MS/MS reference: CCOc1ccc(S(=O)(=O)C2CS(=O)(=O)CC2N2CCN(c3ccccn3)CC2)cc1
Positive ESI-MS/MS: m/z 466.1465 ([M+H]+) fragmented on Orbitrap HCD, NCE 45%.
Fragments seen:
95.060,0.05 [C5H7N2+]; 121.076,1.00 [C7H9N2+]; 122.073,0.05 [C8H10O+]; 147.092,0.31 [C9H11N2+]; 164.118,0.04 [C9H14N3+]; 185.027,0.05 [C8H9O3S+]; 190.134,0.08 [C11H16N3+]; 213.058,0.07 [C10H13O3S+]
